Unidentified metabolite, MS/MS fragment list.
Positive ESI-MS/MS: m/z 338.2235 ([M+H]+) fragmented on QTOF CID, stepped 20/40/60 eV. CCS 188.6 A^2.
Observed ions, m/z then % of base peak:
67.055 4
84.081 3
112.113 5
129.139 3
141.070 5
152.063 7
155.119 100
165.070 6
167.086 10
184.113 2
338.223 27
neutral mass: 337.2154
precursor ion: C21H28N3O+
formula: C21H27N3O
rdbe: 10
groups: tertiary amine, urea, benzene ring
smiles: CN(C)C1CC(CNC(=O)NC2CC2c2ccc3ccccc3c2)C1
